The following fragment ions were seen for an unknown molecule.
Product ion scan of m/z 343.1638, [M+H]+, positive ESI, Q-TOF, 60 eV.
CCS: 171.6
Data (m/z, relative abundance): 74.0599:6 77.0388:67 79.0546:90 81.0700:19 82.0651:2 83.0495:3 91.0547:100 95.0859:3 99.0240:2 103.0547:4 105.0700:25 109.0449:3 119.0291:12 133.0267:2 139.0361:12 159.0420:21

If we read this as [M+H]+, the neutral should be 343.1638 - 1.0073 = 342.1565 Da.
Of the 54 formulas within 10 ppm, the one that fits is C17H21F3N2O2 (+3.0 ppm, RDBE 7).
Fragment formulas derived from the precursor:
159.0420 C8H6F3+, loss of C9H16N2O2
105.0700 C8H9+, loss of C9H13F3N2O2
91.0547 C7H7+, loss of C10H15F3N2O2; benzyl/tropylium
79.0546 C6H7+, loss of C11H15F3N2O2
77.0388 C6H5+, loss of C11H17F3N2O2; phenyl
Substructures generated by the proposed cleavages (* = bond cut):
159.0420 *CCc1cc(F)c(F)c(F)c1
Our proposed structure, C1CC1C1CC(NC(=O)NCCc2cc(F)c(F)c(F)c2)CCO1, matches the formula C17H21F3N2O2.
